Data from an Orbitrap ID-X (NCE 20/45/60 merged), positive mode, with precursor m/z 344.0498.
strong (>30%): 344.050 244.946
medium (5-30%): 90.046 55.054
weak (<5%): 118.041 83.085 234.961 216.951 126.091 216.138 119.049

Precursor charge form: [M+H]+. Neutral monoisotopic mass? 343.0433. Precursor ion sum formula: C14H19INO+. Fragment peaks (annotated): 244.946 C8H6IO+, 90.046 C7H6+, 55.054 C4H7+. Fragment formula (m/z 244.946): C8H6IO+. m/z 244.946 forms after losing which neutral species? C6H13N. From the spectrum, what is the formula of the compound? C14H18INO. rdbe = 6. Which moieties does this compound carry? amide, benzene ring, piperidine. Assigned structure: CC1CCN(C(=O)c2ccc(C)c(I)c2)CC1.
